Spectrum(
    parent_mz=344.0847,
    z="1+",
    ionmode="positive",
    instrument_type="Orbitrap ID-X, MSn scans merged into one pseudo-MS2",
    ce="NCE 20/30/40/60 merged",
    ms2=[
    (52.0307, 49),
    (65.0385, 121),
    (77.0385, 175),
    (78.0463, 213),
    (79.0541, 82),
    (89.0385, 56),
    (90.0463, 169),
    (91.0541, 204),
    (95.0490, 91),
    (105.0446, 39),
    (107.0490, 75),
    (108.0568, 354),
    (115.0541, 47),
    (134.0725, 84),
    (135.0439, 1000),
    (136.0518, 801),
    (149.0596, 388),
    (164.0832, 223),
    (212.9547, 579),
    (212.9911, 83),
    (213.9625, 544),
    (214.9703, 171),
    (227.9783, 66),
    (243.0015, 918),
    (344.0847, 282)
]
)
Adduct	[M+H]+
Neutral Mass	343.0783
Formula	C15H22BrNO3
Fragments	243.0015 C10H12BrO2+; 213.9625 C8H7BrO2+; 212.9547 C8H6BrO2+; 164.0832 C10H12O2+; 149.0596 C9H9O2+
Name	N-(5-bromo-2-ethoxy-3-methoxybenzyl)-N-(tetrahydro-2-furanylmethyl)amine
Smiles	CCOc1c(CNCC2CCCO2)cc(Br)cc1OC
